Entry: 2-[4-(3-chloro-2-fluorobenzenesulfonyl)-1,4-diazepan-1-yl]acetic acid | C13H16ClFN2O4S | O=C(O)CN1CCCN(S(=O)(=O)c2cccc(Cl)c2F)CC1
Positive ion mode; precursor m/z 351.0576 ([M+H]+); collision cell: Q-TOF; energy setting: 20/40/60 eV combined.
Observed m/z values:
70.0652   47
82.0654   163
84.0807   52
111.0920   208
112.0994   160
116.0710   118
128.9903   95
192.9526   85
262.0105   62
305.0527   571
351.0586   999
